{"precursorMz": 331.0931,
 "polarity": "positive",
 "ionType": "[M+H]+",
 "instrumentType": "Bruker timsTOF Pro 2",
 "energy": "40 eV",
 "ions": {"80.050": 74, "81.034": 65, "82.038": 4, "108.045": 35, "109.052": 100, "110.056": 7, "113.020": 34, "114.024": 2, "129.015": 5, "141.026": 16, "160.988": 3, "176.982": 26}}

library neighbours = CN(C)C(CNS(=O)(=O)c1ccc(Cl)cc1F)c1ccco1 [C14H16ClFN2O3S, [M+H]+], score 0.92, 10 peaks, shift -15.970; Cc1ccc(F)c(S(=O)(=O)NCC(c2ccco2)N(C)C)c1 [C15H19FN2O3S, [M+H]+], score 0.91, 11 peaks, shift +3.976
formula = C14H16F2N2O3S
fragments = 113.020 C6H3F2+; 109.052 C6H7NO+; 108.045 C6H6NO+; 81.034 C5H5O+; 80.050 C5H6N+
groups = tertiary amine; sulfonamide; benzene ring; furan; aryl fluoride
smiles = CN(C)C(CNS(=O)(=O)c1cc(F)ccc1F)c1ccco1
